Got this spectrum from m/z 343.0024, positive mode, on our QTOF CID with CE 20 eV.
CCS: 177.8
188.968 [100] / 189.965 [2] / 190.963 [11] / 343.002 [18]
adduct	[M+H]+
candidate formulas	C9H5ClFN8O2P (+1.6 ppm), C13H8F2N2O3S2 (+2.0 ppm), C13H11ClF4S2 (+7.1 ppm); 133 CHNOPSFCl formulas within 10 ppm
formula	C13H8F2N2O3S2
smiles	CS(=O)(=O)c1cc(-c2nc(-c3cc(F)cc(F)c3)no2)cs1
